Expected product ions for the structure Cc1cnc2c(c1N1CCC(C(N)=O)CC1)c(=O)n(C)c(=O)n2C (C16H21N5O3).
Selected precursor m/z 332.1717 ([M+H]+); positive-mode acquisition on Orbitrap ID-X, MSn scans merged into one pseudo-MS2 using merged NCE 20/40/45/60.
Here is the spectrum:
mz_array: [332.1737, 233.1033, 297.1346, 315.1457, 206.0923, 149.0706, 95.0488, 67.0540]
intensity_array: [999, 237, 228, 199, 137, 119, 105, 96]
